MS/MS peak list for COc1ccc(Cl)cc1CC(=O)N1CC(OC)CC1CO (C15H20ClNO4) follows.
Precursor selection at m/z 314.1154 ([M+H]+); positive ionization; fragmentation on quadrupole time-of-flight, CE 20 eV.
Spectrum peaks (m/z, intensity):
peak  m/z (Th)  RelativeIntensity  assignment
1  82.0660  2  C5H8N+
2  100.0761  7  C5H10NO+
3  114.0919  10  C6H12NO+
4  132.1027  100  C6H14NO2+
5  155.0270  23  C8H8ClO+
6  296.1046  2  C15H19ClNO3+
7  314.1155  61  C15H21ClNO4+
